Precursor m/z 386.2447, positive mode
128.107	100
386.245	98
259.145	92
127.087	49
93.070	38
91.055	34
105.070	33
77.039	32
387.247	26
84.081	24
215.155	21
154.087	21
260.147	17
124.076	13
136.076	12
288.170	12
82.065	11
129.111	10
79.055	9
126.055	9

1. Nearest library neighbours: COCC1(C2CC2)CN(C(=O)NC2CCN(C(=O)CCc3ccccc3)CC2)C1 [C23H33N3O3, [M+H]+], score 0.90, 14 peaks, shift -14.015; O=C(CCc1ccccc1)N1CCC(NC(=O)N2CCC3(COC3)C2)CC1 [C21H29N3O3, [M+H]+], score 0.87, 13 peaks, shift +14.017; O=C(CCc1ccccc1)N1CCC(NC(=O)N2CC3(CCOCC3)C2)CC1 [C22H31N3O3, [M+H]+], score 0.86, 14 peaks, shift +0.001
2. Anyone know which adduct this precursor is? [M+H]+
3. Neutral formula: C22H31N3O3
4. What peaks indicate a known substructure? 91.055 = benzyl/tropylium, 84.081 = tetrahydropyridinium (piperidine type), 77.039 = phenyl
5. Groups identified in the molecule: amide; urea; benzene ring; piperidine
6. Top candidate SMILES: O=C(CCc1ccccc1)N1CCC(NC(=O)N2CCC3(CCO3)CC2)CC1
7. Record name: N-[1-(3-phenylpropanoyl)piperidin-4-yl]-1-oxa-7-azaspiro[3.5]nonane-7-carboxamide
8. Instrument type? Bruker timsTOF Pro 2
9. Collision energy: 20/40/60 eV combined
10. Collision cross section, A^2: 186.2
